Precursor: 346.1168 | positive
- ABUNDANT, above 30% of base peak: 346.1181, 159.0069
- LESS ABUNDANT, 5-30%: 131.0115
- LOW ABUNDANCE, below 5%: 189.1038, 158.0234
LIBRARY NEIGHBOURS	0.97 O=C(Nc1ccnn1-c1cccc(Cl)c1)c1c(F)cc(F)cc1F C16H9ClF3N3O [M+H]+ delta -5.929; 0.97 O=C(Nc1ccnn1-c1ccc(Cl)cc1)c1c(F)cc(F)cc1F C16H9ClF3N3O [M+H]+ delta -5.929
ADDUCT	[M+H]+
CANDIDATE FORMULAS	C13H20N3O6P (+1.6 ppm), C18H14F3N3O (+1.8 ppm), C12H25ClNO6P (-3.7 ppm); 73 CHNOPSFCl formulas within 10 ppm
FORMULA	C18H14F3N3O
FRAGMENTS	159.0069 C7H2F3O+; 131.0115 C6H2F3+
RDBE	12
SMILES	Cc1ccc(-n2nc(C)cc2NC(=O)c2c(F)cc(F)cc2F)cc1
INSTRUMENT	Bruker timsTOF Pro 2
COLLISION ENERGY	20/40/60 eV combined
CCS	177.5
